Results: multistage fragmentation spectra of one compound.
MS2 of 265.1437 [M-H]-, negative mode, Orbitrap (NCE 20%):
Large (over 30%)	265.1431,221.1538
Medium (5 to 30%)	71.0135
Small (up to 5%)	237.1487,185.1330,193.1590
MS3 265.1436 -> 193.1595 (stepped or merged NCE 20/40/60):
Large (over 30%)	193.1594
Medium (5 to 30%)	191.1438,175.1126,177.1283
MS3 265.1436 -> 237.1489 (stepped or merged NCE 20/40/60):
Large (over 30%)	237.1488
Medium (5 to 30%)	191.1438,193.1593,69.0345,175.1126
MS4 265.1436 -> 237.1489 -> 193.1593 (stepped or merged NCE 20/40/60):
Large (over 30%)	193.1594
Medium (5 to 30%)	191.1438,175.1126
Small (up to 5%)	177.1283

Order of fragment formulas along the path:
C15H21O4- -(C2O3)-> C13H21O-
C15H21O4- -(CO)-> C14H21O3- -(CO2)-> C13H21O-
FORMULA	C15H22O4
CLASS	Organoheterocyclic compounds > Naphthofurans
NP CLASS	Terpenoids / Sesquiterpenoids
SMILES	CC1(C)CCCC2(C)C1CC=C1C(=O)OC(O)C12O
NAME	1,9b-dihydroxy-6,6,9a-trimethyl-1,5,5a,7,8,9-hexahydrobenzo[e][2]benzofuran-3-one
